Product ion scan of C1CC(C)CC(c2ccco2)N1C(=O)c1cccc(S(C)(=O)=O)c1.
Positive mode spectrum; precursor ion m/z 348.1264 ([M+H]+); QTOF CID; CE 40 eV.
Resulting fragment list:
<peaks>
183.012,100 C8H7O3S+
149.097,21 C10H13O+
81.033,14 C5H5O+
155.016,11 C7H7O2S+
107.050,8 C7H7O+
131.086,8 C10H11+
93.070,5 C7H9+
185.007,5
91.054,5 C7H7+
200.038,4 C8H10NO3S+
79.054,4 C6H7+
81.070,3 C6H9+
105.070,3 C8H9+
121.102,3 C9H13+
77.038,2 C6H5+
</peaks>
